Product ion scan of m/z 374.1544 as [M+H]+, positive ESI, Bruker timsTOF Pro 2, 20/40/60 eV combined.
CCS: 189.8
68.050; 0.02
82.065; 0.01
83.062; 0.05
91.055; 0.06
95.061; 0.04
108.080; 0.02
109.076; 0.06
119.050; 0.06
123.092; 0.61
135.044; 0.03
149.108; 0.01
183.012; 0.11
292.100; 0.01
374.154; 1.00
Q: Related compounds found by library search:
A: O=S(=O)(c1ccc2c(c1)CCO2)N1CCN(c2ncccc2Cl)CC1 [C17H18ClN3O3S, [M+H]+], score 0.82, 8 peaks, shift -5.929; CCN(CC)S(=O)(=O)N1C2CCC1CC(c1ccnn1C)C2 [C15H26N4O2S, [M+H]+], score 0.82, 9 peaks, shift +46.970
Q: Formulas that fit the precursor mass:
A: C19H23N3O3S (+3.0 ppm), C24H23NOS (-7.8 ppm), C16H25ClFN5S (-8.6 ppm); 85 CHNOPSFCl formulas within 10 ppm
Q: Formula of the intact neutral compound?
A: C19H23N3O3S
Q: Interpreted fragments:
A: 183.012 C8H7O3S+, 123.092 C7H11N2+, 119.050 C8H7O+, 109.076 C6H9N2+, 91.055 C7H7+
Q: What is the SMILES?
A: Cn1nccc1C1CC2CCC(C1)N2S(=O)(=O)c1cccc2c1OCC2
